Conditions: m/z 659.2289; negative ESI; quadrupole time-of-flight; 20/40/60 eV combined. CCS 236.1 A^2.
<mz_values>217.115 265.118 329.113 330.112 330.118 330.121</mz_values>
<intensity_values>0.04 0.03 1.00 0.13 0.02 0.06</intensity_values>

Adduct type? [2M-H]-. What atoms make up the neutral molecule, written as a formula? C15H17F3N2O3. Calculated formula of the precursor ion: C30H33F6N4O6-. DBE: 7. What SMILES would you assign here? O=C(O)CCC1CCCN(C(=O)c2ncccc2C(F)(F)F)C1.
